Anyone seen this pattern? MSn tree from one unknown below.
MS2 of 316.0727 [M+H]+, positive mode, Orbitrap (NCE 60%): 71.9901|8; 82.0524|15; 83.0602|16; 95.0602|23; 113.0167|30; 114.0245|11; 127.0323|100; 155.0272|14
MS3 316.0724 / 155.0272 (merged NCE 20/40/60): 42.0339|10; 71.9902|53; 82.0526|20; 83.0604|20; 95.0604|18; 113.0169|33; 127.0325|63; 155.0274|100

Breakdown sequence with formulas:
C13H13F3N3OS+, minus C7H6F3N gives C6H7N2OS+
Q: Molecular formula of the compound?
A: C13H12F3N3OS
Q: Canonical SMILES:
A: FC(F)(F)c1ccccc1NC(=O)CSc1nccn1C
